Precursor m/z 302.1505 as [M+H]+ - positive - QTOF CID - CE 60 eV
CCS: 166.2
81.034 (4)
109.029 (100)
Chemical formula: C16H19N3O3. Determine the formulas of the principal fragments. 109.029 C6H5O2+, 81.034 C5H5O+. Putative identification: 5-[(3aR,6aR)-2-(4-methylfuran-3-carbonyl)-octahydrocyclopenta[c]pyrrol-3a-yl]-3-methyl-1,2,4-oxadiazole. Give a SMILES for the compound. Cc1noc(C23CCCC2CN(C(=O)c2cocc2C)C3)n1.
